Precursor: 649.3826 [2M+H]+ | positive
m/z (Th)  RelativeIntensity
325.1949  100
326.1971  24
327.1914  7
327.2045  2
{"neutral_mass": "324.1871", "formula": "C17H28N2O2S", "instrument": "Bruker timsTOF Pro 2", "collision_energy": "20 eV", "ccs": "267.6"}
